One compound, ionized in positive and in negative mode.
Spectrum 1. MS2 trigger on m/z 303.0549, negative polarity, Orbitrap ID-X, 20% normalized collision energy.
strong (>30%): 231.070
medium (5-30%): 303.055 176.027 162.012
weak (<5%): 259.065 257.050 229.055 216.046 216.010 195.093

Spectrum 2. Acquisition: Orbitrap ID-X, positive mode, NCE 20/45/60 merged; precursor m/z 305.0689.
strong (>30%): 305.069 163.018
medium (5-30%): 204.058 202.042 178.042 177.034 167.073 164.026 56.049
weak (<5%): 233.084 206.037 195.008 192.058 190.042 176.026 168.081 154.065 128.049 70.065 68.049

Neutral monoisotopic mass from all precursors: 304.0622 from 303.0549 as [M-H]-; 304.0616 from 305.0689 as [M+H]+.
Formula: C15H13ClN2O3
Fragments: from the [M-H]- precursor, 259.065 C14H12ClN2O-, 257.050 C14H10ClN2O-, 231.070 C13H12ClN2-, 195.093 C13H11N2-, 162.012 C9H5ClN-
Smiles: c1(Cl)ccc2c(C(=O)N(CC(=O)O)C3CC3)ccnc2c1
